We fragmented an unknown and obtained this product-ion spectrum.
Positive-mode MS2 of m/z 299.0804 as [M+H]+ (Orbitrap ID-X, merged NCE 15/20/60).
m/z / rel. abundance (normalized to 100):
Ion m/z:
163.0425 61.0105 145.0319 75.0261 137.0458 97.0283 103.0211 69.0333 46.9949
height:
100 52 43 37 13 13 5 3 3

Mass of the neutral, [M+H]+ basis: 299.0804 - 1.0073 = 298.0731 Da
Tolerance 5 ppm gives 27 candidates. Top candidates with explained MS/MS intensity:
C9H16F2N4OS2 -0.8 ppm, 90%
C11H14N4O4S -1.5 ppm, 100%
C10H18O8S +3.0 ppm, 95%
C11H20ClFN2S2 -3.1 ppm, 76%
C11H17ClF2N2OS +4.4 ppm, 74%
Under C11H14N4O4S, m/z 137.0458 reads as C5H5N4O+; under C10H18O8S it has no valid formula.
The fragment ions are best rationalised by C11H14N4O4S (delta -1.5 ppm, RDBE 7).
What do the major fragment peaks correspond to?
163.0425 C6H11O3S+, loss of C5H4N4O
145.0319 C6H9O2S+, loss of C5H6N4O2
137.0458 C5H5N4O+, loss of C6H10O3S
103.0211 C4H7OS+, loss of C7H8N4O3
97.0283 C5H5O2+, loss of C6H10N4O2S
75.0261 C3H7S+, loss of C8H8N4O4
61.0105 C2H5S+, loss of C9H10N4O4
Each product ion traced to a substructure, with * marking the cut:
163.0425 *C1OC(CSC)C(O)C1O
137.0458 *n1cnc2c(=O)nc[nH]c21
103.0211 *C(O)C(*)CSC
75.0261 *C(*)CSC
Identified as 5'-Methylthioinosine (C11H14N4O4S); SMILES: CSCC1OC(n2cnc3c(=O)nc[nH]c32)C(O)C1O
Superclass/class: 5-deoxy-5-thionucleosides
